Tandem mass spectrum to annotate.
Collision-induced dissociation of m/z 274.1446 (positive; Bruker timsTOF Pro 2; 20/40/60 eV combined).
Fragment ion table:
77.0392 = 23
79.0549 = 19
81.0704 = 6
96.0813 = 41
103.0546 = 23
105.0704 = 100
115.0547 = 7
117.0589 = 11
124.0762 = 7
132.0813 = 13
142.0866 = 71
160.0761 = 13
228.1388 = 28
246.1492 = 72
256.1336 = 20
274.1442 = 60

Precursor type [M+H]+; M(neutral) = 274.1446 - 1.0073 = 273.1373 Da.
Candidates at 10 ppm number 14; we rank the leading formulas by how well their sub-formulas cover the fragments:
C16H19NO3 +3.0 ppm, 98%
C10H20N5O2P +6.8 ppm, 93%
C9H16FN7O2 +8.7 ppm, 92%
C13H20FNO4 -1.1 ppm, 88%
Fragment-based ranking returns C16H19NO3; error = +3.0 ppm, RDBE = 8.
Can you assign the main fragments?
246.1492 C15H20NO2+, loss of carbon monoxide (CO)
228.1388 C15H18NO+, loss of formic acid (or H2O + CO) (CH2O2)
142.0866 C7H12NO2+, loss of C9H8O
105.0704 C8H9+, loss of C8H11NO3
103.0546 C8H7+, loss of C8H13NO3
96.0813 C6H10N+, loss of C10H10O3
77.0392 C6H5+, loss of C10H15NO3; phenyl
Bond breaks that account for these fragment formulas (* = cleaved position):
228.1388 *C1CCN(C(=O)C2Cc3ccccc32)C(C)C1
142.0866 *N1CCC(C(=O)O)CC1C
105.0704 *C1Cc2ccccc21
103.0546 *C1Cc2ccccc21
Verdict: CC1CC(C(=O)O)CCN1C(=O)C1Cc2ccccc21 (formula C16H19NO3).
